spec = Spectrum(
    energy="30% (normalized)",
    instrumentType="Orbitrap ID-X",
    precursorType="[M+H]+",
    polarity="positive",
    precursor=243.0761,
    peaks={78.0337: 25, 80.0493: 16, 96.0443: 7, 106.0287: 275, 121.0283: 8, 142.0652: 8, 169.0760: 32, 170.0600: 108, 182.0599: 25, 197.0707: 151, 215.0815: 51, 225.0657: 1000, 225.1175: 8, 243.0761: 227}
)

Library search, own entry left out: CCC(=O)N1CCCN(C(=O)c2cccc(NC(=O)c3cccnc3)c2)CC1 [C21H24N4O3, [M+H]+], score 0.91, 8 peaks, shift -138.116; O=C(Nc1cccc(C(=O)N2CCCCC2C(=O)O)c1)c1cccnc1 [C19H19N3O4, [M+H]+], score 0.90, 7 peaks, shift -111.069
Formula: C13H10N2O3
Annotated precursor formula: C13H11N2O3+
Fragmentation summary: 225.0657 C13H9N2O2+; 215.0815 C12H11N2O2+; 197.0707 C12H9N2O+; 169.0760 C11H9N2+; 106.0287 C6H4NO+
Resolved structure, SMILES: O=C(O)c1cccc(NC(=O)c2cccnc2)c1
